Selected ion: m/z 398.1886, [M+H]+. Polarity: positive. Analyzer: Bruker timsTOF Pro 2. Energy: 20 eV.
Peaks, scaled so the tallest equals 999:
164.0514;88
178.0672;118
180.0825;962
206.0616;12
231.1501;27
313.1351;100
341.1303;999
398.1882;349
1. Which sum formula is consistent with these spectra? C22H24FN3O3
2. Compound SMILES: CC1CN(CC(=O)NCc2cccc(C(=O)NC3CC3)c2)c2cccc(F)c2O1
